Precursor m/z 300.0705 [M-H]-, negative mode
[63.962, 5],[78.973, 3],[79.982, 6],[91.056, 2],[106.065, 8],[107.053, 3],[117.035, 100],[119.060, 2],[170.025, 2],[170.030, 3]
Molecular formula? C16H15NO3S. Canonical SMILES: Cc1ccc(S(=O)(=O)NCc2cc3ccccc3o2)cc1. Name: N-[(1-benzofuran-2-yl)methyl]-4-methylbenzene-1-sulfonamide. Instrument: Bruker timsTOF Pro 2. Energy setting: 60 eV. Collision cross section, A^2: 172.8.
